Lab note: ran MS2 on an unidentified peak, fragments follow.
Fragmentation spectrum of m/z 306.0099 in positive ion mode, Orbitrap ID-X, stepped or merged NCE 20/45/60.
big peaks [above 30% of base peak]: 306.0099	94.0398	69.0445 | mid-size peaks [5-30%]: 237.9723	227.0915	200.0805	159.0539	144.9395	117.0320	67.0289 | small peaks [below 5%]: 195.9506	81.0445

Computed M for [M+H]+: 306.0099 - 1.0073 = 305.0026
Allowing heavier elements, C10H8BrN7 fits at +0.6 ppm (RDBE 10).
Peak-by-peak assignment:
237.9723 C7H5BrN5+, loss of C3H4N2
227.0915 C10H9N7+, loss of a bromine radical (Br)
159.0539 C7H5N5+, loss of C3H4BrN2
69.0445 C3H5N2+, loss of C7H4BrN5
67.0289 C3H3N2+, loss of C7H6BrN5
Parts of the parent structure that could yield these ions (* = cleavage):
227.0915 *c1c(N)nc(-n2cccn2)nc1-n1cccn1
Class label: Organoheterocyclic compounds > Diazines > Pyrimidines and pyrimidine derivatives
Answer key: Taminadenant (C10H8BrN7); SMILES Nc1nc(-n2cccn2)nc(-n2cccn2)c1Br
Heads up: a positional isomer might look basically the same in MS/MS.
